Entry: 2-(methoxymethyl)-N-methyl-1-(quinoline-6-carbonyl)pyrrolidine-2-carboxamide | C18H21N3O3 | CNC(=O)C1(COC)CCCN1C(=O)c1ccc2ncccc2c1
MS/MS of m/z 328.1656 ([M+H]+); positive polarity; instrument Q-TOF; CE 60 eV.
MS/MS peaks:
abundant [>30%]: 129.058
less abundant [5-30%]: 128.050, 102.047
low abundance [<5%]: 156.045, 143.073, 114.092, 103.054, 82.065
Ion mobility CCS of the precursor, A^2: 184.7
